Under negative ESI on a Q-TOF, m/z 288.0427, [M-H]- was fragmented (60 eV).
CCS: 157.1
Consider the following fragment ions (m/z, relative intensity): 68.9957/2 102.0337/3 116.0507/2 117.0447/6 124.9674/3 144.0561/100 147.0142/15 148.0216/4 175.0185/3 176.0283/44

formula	C11H10F3N3OS
name	1,1,1-trifluoro-3-[(5-phenyl-4H-1,2,4-triazol-3-yl)sulfanyl]propan-2-ol
smiles	OC(CSc1nnc(-c2ccccc2)[nH]1)C(F)(F)F
